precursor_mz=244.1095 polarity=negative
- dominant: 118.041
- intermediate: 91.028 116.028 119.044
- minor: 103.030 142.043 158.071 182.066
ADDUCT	[M-H]-
FORMULA	C13H15N3O2
GROUPS	carboxylic acid, nitrile, pyridine, piperidine
SMILES	CC1CC(C(=O)O)CN(c2cnccc2C#N)C1
INSTRUMENT	Bruker timsTOF Pro 2
COLLISION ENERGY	60 eV
